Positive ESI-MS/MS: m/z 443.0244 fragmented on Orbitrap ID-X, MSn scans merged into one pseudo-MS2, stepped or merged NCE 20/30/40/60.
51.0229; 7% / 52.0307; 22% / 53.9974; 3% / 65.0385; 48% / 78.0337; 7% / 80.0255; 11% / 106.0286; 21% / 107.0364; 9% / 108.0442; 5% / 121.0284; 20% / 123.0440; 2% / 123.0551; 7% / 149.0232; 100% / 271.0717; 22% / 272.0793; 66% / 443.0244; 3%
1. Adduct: [M+H]+
2. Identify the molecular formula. C20H15BrN2O5
3. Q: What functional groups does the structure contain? amide, benzene ring, furan, aryl bromide
4. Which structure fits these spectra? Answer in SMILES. O=C(NN=Cc1ccc(COc2ccc(Br)cc2)o1)c1ccc2c(c1)OCO2
